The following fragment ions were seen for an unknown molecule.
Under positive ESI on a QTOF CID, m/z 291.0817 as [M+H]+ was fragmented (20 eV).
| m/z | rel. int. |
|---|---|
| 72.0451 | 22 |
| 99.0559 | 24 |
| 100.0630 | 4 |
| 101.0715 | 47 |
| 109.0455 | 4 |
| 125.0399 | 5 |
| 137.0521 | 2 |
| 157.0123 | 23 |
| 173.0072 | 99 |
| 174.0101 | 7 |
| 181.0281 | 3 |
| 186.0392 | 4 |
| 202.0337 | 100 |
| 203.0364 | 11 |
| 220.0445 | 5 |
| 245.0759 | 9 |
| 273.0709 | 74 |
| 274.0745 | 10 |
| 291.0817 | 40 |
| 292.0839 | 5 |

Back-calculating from [M+H]+, 291.0817 - 1.0073 yields a neutral mass of 290.0744 Da.
Mass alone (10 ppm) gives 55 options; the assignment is C11H15FN2O4S, error +2.6 ppm, RDBE 5.
Fragment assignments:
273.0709 C11H14FN2O3S+, loss of water (H2O)
245.0759 C10H14FN2O2S+, loss of CH2O2
202.0337 C8H9FNO2S+, loss of C3H7NO2
173.0072 C7H6FO2S+, loss of C4H10N2O2
157.0123 C7H6FOS+, loss of C4H10N2O3
109.0455 C7H6F+, loss of C4H10N2O4S; fluorobenzyl
101.0715 C4H9N2O+, loss of C7H7FO3S
99.0559 C4H7N2O+, loss of C7H9FO3S
72.0451 C3H6NO+, loss of C8H10FNO3S
Pieces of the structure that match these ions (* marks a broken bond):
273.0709 *CCNC(=O)CNS(=O)(=O)c1ccc(C)cc1F
202.0337 *CNS(=O)(=O)c1ccc(C)cc1F
173.0072 *S(=O)(=O)c1ccc(C)cc1F
109.0455 *c1ccc(C)cc1F
Correct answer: O=S(=O)(NCC(=O)NCCO)c1ccc(C)cc1F with formula C11H15FN2O4S
